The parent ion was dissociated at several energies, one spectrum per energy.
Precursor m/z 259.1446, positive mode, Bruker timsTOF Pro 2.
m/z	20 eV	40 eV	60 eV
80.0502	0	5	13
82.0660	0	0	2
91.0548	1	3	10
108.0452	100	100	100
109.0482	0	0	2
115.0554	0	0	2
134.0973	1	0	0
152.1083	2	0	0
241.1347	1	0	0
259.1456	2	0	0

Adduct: [M+H]+
Fragments: 108.0452 C6H6NO+; 80.0502 C5H6N+
Formula: C15H18N2O2
Smiles: c1cccc(CC(CO)NC(=O)c2cc[nH]c2C)c1
Name: N-(1-hydroxy-3-phenylpropan-2-yl)-2-methyl-1H-pyrrole-3-carboxamide
